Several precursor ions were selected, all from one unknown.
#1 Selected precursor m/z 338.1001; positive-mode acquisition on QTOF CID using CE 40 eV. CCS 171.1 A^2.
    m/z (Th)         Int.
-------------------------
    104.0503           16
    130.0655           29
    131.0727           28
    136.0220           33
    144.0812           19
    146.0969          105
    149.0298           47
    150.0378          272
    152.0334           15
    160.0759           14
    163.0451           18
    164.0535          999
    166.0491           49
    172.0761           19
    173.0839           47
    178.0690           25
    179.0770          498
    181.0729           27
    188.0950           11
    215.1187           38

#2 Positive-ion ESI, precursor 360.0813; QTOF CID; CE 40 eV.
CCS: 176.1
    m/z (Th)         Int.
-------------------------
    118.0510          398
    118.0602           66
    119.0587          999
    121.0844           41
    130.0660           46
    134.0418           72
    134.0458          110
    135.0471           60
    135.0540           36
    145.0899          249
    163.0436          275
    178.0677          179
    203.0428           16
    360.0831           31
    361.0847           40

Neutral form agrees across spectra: 337.0928 from 338.1001 as [M+H]+; 337.0921 from 360.0813 as [M+Na]+.
Formula: C15H19N3O2S2
Fragments: from the [M+Na]+ precursor, 178.0677 C10H12NS+, 163.0436 C7H10NNaS+, 145.0899 C10H11N+, 119.0587 C5H8N2Na+, 118.0510 C5H7N2Na+
Smiles: Cc1nc(S(=O)(=O)N2c3ccccc3SC(C)C2C)cn1C
